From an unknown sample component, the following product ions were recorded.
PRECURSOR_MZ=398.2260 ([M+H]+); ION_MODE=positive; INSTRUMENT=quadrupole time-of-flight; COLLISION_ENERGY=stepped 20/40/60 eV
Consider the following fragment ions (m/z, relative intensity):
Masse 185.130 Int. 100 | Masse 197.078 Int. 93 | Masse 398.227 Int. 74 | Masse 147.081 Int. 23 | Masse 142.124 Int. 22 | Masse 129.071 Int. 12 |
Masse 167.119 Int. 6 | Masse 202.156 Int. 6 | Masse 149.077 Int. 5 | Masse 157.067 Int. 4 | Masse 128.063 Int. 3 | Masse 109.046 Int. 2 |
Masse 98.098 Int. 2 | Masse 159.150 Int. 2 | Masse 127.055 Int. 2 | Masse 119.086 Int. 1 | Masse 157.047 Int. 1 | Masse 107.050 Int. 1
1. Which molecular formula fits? C20H29F2N3O3
2. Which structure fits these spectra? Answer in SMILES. O=C(NCC1CCN(CCO)CC1)NC1CCCc2cc(OC(F)F)ccc21
